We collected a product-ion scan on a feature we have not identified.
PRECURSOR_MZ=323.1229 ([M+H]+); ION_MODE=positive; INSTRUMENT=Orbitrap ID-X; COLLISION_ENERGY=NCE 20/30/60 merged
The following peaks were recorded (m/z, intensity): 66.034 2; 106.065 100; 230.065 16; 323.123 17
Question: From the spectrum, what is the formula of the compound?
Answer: C14H13F3N6
Question: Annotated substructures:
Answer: pyridine, trifluoromethyl
Question: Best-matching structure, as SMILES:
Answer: CN(CCc1ccncc1)c1ccc2nnc(C(F)(F)F)n2n1
